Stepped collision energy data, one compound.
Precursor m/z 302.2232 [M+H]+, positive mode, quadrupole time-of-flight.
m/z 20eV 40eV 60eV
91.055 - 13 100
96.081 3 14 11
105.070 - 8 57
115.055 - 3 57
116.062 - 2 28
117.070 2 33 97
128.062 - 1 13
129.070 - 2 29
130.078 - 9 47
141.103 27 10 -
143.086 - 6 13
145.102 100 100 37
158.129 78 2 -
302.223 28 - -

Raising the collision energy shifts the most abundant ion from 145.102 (C11H13+) to 91.055 (C7H7+).
Question: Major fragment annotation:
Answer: 158.129 C7H16N3O+, 145.102 C11H13+, 143.086 C11H11+, 141.103 C7H13N2O+, 130.078 C10H10+, 129.070 C10H9+, 128.062 C10H8+, 117.070 C9H9+
Question: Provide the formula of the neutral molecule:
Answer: C18H27N3O
Question: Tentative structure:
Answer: c1ccc2c(c1)C(NC1CCN(CC(N)=O)CC1)CCCC2
